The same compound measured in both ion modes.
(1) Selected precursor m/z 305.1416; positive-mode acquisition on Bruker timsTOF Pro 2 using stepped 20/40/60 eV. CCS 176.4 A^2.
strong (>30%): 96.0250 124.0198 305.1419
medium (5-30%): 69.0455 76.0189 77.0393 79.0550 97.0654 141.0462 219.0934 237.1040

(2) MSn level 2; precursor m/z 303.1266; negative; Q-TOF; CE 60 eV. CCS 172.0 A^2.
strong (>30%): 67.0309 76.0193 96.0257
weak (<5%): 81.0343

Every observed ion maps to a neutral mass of 304.1343 from 305.1416 as [M+H]+; 304.1339 from 303.1266 as [M-H]-.
1. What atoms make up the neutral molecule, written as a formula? C15H17FN4O2
2. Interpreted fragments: from the [M+H]+ precursor, 237.1040 C12H14FN2O2+, 124.0198 C6H3FNO+, 97.0654 C6H9O+, 96.0250 C5H3FN+, 69.0455 C3H5N2+
3. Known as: rac-5-fluoro-N-[(1R,2R)-2-hydroxy-4-[(1H-imidazol-1-yl)methyl]cyclopentyl]pyridine-3-carboxamide
4. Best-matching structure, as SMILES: O=C(NC1CC(Cn2ccnc2)CC1O)c1cncc(F)c1
